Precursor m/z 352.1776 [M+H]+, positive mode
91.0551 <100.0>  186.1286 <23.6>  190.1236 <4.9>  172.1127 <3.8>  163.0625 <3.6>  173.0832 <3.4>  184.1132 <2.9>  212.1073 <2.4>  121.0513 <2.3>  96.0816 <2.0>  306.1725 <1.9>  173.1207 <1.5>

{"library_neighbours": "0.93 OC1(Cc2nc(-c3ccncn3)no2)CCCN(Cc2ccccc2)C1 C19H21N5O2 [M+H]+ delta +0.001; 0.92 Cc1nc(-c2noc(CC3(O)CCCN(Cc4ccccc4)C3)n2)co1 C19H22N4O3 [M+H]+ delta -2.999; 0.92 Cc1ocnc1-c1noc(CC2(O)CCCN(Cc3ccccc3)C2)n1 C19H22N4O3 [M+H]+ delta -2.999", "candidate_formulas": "C19H21N5O2 (+2.3 ppm), C13H23F2N5O4 (-4.2 ppm), C12H26FN7S2 (+8.0 ppm); 40 CHNOPSFCl formulas within 10 ppm", "formula": "C19H21N5O2", "fragments": "190.1236 C12H16NO+, 186.1286 C13H16N+, 173.0832 C9H9N4+, 172.1127 C12H14N+, 163.0625 C7H7N4O+, 91.0551 C7H7+", "smiles": "c1ccccc1CN1CCCC(O)(Cc2nc(-c3ncccn3)no2)C1", "instrument": "Bruker timsTOF Pro 2", "collision_energy": "40 eV", "ccs": "182.9"}
